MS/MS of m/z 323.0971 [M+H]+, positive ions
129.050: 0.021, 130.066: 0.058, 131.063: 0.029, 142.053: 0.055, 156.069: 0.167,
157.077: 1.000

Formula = C17H14N4OS
Precursor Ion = C17H15N4OS+
Fragments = 157.077 C10H9N2+, 156.069 C10H8N2+, 142.053 C9H6N2+
Smiles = n1(Cc2nc3ccccc3nc2C)cnc2c(C)csc2c1=O
Instrument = Bruker timsTOF Pro 2
Collision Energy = 40 eV
Ccs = 175.6
